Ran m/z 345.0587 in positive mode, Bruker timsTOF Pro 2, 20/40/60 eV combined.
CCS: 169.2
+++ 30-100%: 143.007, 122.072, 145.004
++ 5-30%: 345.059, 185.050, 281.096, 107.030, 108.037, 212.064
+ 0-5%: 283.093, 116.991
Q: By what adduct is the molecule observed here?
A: [M+H]+
Q: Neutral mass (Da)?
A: 344.0510
Q: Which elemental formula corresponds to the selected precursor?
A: C13H15ClFN4O2S+
Q: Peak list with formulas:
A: 108.037 C7H5F+; 107.030 C7H4F+
Q: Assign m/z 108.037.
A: C7H5F+
Q: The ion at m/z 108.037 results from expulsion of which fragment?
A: C6H10ClN4O2S
Q: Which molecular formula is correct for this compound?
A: C13H14ClFN4O2S
Q: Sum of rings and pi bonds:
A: 8
Q: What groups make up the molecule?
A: sulfonamide; benzene ring; aryl fluoride; aryl chloride
Q: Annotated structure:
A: O=S(=O)(Cc1ccc(F)c(Cl)c1)NC1CCCn2ncnc21
